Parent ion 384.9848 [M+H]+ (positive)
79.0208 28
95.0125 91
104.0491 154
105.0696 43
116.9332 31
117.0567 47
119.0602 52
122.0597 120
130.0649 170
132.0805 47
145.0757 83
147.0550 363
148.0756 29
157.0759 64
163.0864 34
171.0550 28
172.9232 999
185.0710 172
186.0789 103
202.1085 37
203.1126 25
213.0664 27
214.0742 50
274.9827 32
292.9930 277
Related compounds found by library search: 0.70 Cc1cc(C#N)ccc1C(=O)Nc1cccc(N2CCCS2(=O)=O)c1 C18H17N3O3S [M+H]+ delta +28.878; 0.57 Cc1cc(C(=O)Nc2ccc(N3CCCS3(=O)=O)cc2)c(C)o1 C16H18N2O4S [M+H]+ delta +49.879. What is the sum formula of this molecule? C14H13BrN2O4S. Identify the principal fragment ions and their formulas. 186.0789 C11H10N2O+, 185.0710 C11H9N2O+, 172.9232 C5H2BrO2+, 147.0550 C8H7N2O+, 130.0649 C9H8N+, 122.0597 C7H8NO+, 104.0491 C7H6N+, 95.0125 C5H3O2+. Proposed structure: c1ccc(NC(=O)c2ccc(Br)o2)cc1N1CCCS1(=O)=O. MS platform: Orbitrap ID-X. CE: 60% (normalized).
